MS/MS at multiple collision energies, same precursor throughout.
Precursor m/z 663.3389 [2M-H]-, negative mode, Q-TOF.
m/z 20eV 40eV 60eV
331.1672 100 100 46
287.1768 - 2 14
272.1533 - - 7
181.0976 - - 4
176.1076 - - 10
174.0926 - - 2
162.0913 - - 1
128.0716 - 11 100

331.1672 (C18H23N2O4-) dominates at low energy and 128.0716 (C6H10NO2-) at high energy.
fragments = 331.1672 C18H23N2O4-; 287.1768 C17H23N2O2-; 128.0716 C6H10NO2-
formula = C18H24N2O4
name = 1-{2-[1-(2-ethylphenyl)-N-methylformamido]acetyl}piperidine-4-carboxylic acid
smiles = c1cccc(CC)c1C(=O)N(C)CC(=O)N1CCC(C(=O)O)CC1
